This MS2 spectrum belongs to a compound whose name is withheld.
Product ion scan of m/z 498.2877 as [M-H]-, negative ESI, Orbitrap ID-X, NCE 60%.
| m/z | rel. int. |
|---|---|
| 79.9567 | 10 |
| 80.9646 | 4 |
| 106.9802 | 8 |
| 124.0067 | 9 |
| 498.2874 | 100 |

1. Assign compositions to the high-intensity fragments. 124.0067 C2H6NO3S-; 106.9802 C2H3O3S-; 79.9567 O3S-
2. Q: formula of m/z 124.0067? C2H6NO3S-
3. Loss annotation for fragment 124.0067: C24H38O3
4. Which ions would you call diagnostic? 124.0067 = taurine; 79.9567 = SO3 radical anion
5. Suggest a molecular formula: C26H45NO6S
6. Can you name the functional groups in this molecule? amide; alcohol; sulfonic acid; steroid-type tetracycle
7. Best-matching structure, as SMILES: CC(CCC(=O)NCCS(=O)(=O)O)C1CCC2C3C(O)CC4CC(O)CCC4(C)C3CCC12C
8. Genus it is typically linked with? Homo
